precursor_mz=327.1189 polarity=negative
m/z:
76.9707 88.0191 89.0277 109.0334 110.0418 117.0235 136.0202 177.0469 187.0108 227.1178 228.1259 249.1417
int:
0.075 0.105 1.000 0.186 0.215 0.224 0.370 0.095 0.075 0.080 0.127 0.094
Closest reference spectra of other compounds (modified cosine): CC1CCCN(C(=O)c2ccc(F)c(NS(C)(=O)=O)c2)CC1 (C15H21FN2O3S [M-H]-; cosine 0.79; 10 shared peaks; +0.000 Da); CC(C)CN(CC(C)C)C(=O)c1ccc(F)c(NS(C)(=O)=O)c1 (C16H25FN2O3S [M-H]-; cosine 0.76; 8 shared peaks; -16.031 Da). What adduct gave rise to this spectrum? [M-H]-. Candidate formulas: C15H21FN2O3S (+1.5 ppm), C10H16F4N6O2 (-2.8 ppm), C17H19F3O3 (-7.5 ppm), C12H23Cl2FN4O (+8.8 ppm); 59 CHNOPSFCl formulas within 10 ppm. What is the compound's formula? C15H21FN2O3S. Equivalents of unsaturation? 6. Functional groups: amide; aniline nitrogen; sulfonamide; benzene ring; piperidine; aryl fluoride. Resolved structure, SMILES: CCC1CCCCN1C(=O)c1ccc(F)c(NS(C)(=O)=O)c1. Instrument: Bruker timsTOF Pro 2. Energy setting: 60 eV. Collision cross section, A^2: 176.7.
